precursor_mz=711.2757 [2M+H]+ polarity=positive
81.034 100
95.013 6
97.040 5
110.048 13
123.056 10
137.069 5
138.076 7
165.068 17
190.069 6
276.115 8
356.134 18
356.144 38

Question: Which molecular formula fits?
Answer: C19H18FN3O3
Question: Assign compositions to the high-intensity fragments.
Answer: 276.115 C14H15FN3O2+, 137.069 C7H9N2O+, 123.056 C6H7N2O+, 81.034 C5H5O+
Question: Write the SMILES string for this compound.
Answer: c1cccc(F)c1N(Cc1ccco1)C(=O)c1ccc(=O)n(CCC)n1
Question: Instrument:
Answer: Bruker timsTOF Pro 2
Question: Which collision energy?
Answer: 60 eV
Question: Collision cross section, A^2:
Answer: 280.2
